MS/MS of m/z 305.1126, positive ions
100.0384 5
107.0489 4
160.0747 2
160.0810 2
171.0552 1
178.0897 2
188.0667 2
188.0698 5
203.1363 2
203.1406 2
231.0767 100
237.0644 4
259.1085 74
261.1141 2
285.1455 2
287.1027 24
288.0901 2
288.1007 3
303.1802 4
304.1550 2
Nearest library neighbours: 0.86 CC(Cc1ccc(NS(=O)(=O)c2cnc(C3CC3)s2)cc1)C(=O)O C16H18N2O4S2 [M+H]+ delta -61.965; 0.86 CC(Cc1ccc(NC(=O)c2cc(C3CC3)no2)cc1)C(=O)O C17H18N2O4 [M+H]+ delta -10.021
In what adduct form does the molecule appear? [M+H]+
Formula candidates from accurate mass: C9H17N6O4P (+1.4 ppm), C15H16N2O5 (-2.0 ppm), C8H22ClN4O4P (-4.6 ppm), C13H15F3N2O3 (+6.1 ppm); 49 CHNOPSFCl formulas within 10 ppm
Anyone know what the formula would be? C15H16N2O5
Label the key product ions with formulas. 287.1027 C15H15N2O4+; 259.1085 C14H15N2O3+; 231.0767 C12H11N2O3+; 188.0698 C11H10NO2+; 100.0384 C4H6NO2+
2D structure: COc1cc(C(=O)Nc2ccc(CC(C)C(=O)O)cc2)on1
What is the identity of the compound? 3-[4-(3-methoxy-1,2-oxazole-5-amido)phenyl]-2-methylpropanoic acid
Instrument: Bruker timsTOF Pro 2
Energy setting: 20 eV
CCS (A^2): 163.8
